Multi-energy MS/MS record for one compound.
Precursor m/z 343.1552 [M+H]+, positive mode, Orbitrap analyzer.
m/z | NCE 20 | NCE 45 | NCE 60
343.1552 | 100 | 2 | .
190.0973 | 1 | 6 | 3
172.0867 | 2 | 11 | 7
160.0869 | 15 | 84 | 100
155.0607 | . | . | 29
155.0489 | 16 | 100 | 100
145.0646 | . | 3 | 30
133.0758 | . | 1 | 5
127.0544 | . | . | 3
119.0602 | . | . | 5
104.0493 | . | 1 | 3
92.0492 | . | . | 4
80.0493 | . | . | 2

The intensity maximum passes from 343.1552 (C21H19N4O+) at low energy to 160.0869 (C9H10N3+) at high energy.
fragments	172.0867 C10H10N3+; 160.0869 C9H10N3+; 155.0607 C10H7N2+; 155.0489 C11H7O+
formula	C21H18N4O
smiles	Cc1cc2ncc3c(n2n1)CCN(C(=O)c1cccc2ccccc12)C3
